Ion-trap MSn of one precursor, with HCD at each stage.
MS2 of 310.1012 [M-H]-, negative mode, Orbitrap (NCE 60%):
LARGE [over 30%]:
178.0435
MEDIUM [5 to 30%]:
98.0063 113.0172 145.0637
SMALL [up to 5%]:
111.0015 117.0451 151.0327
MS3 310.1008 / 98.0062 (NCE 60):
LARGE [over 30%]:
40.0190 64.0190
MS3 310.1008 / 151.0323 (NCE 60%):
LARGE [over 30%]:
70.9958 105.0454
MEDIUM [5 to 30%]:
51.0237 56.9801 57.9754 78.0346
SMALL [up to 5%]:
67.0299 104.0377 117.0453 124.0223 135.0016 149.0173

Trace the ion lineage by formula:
C17H16N3OS-, minus C10H9NO gives C7H7N2S-
{"formula": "C17H17N3OS", "smiles": "c1cccc(CCC(=O)Nc2cc(-c3ccn[nH]3)sc2C)c1", "name": "N-[2-METHYL-5-(1H-PYRAZOL-5-YL)THIOPHEN-3-YL]-3-PHENYLPROPANAMIDE"}
